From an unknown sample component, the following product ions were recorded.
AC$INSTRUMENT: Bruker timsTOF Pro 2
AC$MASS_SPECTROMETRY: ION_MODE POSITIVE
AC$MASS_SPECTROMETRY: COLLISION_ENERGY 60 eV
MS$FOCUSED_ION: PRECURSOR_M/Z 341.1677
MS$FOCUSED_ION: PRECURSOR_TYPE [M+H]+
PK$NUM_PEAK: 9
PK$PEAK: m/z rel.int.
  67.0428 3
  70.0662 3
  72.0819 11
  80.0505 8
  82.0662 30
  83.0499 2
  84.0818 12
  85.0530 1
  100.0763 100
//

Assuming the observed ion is [M+H]+, M is 341.1677 - 1.0073 = 340.1604 Da.
Of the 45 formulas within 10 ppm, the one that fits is C17H22F2N2O3 (+1.7 ppm, RDBE 7).
Fragment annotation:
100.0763 C5H10NO+, loss of C12H13F2NO2
84.0818 C5H10N+, loss of C12H13F2NO3; tetrahydropyridinium (piperidine type)
82.0662 C5H8N+, loss of C12H15F2NO3
72.0819 C4H10N+, loss of C13H13F2NO3
The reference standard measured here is (2R,3S)-3-[4-(2,4-difluorophenoxy)piperidine-1-carbonyl]-2-methylmorpholine, C17H22F2N2O3, CC1OCCNC1C(=O)N1CCC(Oc2ccc(F)cc2F)CC1.
Similar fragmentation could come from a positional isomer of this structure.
